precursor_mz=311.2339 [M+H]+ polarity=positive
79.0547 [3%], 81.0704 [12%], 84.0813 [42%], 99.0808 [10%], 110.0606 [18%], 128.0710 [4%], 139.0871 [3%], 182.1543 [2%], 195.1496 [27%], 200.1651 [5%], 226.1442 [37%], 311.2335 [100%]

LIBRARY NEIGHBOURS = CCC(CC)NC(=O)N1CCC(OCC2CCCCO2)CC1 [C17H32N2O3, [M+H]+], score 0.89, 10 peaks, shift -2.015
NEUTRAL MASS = 310.2256
CANDIDATE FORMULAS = C17H30N2O3 (+3.2 ppm), C11H31N6O2P (+6.5 ppm), C17H33ClF2 (+8.8 ppm); 12 CHNOPSFCl formulas within 10 ppm
FORMULA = C17H30N2O3
FRAGMENTS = 226.1442 C12H20NO3+; 200.1651 C11H22NO2+; 195.1496 C11H19N2O+; 128.0710 C6H10NO2+; 110.0606 C6H8NO+; 99.0808 C6H11O+; 84.0813 C5H10N+; 81.0704 C6H9+
SMILES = C1CC(OCC2CCCCO2)CCN1C(=O)NCCC1CC1
NAME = N-(2-cyclopropylethyl)-4-[(oxan-2-yl)methoxy]piperidine-1-carboxamide
INSTRUMENT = Bruker timsTOF Pro 2
COLLISION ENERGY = stepped 20/40/60 eV
CCS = 172.8
